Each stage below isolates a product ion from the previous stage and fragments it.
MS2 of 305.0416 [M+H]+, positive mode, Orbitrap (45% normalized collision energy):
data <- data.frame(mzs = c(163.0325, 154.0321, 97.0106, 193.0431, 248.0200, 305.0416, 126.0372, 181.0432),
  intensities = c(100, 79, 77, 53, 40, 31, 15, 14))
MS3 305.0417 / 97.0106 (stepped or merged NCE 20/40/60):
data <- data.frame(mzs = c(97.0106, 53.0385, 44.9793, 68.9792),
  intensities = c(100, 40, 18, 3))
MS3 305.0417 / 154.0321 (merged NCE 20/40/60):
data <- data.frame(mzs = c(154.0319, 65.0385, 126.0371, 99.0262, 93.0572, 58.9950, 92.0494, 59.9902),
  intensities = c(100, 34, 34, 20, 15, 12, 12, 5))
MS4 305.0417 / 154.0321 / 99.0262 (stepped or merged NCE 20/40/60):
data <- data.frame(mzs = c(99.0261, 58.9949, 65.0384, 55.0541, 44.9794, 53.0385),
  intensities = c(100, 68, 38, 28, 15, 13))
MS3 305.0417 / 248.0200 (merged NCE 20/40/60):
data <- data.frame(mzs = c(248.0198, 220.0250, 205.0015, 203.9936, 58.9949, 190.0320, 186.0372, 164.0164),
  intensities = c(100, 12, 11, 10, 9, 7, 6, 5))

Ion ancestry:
C14H13N2O2S2+, minus C9H8N2O2S gives C5H5S+
C14H13N2O2S2+, minus C2H3NO gives C12H10NOS2+
formula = C14H12N2O2S2
smiles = c12c(C)c(C)sc1ncn(CC(=O)c1cccs1)c2=O
